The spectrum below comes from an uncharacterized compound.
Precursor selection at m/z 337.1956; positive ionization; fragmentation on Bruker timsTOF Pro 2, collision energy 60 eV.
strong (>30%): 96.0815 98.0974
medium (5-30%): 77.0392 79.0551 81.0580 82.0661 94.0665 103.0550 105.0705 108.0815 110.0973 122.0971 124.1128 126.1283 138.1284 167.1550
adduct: [M+H]+
neutral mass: 336.1871
precursor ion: C18H29N2O2S+
fragments: 138.1284 C9H16N+, 126.1283 C8H16N+, 122.0971 C8H12N+, 110.0973 C7H12N+, 105.0705 C8H9+, 98.0974 C6H12N+, 96.0815 C6H10N+, 94.0665 C6H8N+
diagnostic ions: 77.0392 = phenyl
formula: C18H28N2O2S
rdbe: 6
groups: tertiary amine, sulfonamide, benzene ring, piperidine, pyrrolidine
smiles: CCc1ccccc1S(=O)(=O)N1CCC(C2CCN(C)CC2)C1
name: 4-[1-(2-ethylbenzenesulfonyl)pyrrolidin-3-yl]-1-methylpiperidine
